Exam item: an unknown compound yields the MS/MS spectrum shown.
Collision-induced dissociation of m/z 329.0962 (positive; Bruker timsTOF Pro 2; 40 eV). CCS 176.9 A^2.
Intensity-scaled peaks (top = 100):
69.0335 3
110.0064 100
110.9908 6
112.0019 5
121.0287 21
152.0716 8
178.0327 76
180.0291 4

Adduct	[M+H]+
Neutral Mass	328.0882
Precursor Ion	C17H17N2O3S+
Fragments	178.0327 C9H8NOS+; 152.0716 C8H10NO2+; 121.0287 C7H5O2+
Formula	C17H16N2O3S
Rdbe	11
Groups	amide; benzene ring; thiophene
Smiles	CNC(=O)c1ccc(OCc2nc(-c3cccs3)oc2C)cc1
Name	N-methyl-4-{[5-methyl-2-(thiophen-2-yl)-1,3-oxazol-4-yl]methoxy}benzamide
